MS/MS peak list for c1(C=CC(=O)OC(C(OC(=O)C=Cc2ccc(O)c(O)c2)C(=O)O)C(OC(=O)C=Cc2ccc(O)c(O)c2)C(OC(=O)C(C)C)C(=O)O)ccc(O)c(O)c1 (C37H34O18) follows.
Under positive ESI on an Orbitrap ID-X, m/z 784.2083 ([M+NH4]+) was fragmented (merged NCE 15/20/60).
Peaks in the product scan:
mz = 89.038; 107.049; 117.033; 135.044; 145.028; 163.039
rel. int. = 108; 26; 112; 214; 131; 999
label = C7H5+; C7H7O+; C8H5O+; C8H7O2+; C9H5O2+; C9H7O3+
